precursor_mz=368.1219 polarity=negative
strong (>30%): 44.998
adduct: [M+HCOO]-
candidate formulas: C12H23FN3O2PS (+1.3 ppm), C16H16F3N3O (-2.6 ppm), C16H22ClN3S (+4.3 ppm); 21 CHNOPSFCl formulas within 5 ppm
formula: C16H16F3N3O
smiles: NC(=O)C1CCN(c2ccnc3cc(C(F)(F)F)ccc23)CC1
instrument: Orbitrap ID-X
collision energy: NCE 15
